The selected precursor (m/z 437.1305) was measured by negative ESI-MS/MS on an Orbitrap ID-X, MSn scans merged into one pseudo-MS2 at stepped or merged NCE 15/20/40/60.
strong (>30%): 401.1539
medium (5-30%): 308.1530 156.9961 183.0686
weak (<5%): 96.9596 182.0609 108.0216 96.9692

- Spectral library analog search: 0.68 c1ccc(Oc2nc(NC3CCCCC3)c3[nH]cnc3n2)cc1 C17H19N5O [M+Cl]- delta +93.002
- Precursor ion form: [M+Cl]-
- Formulas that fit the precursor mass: C21H26N2O4S (-0.6 ppm), C17H30F3O3PS (+1.4 ppm), C16H27ClN6O2S (+1.6 ppm), C21H32ClFS2 (-1.7 ppm), C17H29ClF2O6 (-2.4 ppm); 70 CHNOPSFCl formulas within 5 ppm
- What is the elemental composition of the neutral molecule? C21H26N2O4S
- Fragmentation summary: 401.1539 C21H25N2O4S-, 156.9961 C6H5O3S-
- Moieties: amide; aniline nitrogen; sulfonamide; benzene ring
- Compound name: N-cyclohexyl-2-{[(4-ethoxyphenyl)sulfonyl]amino}benzamide
- Connectivity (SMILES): CCOc1ccc(S(=O)(=O)Nc2ccccc2C(=O)NC2CCCCC2)cc1
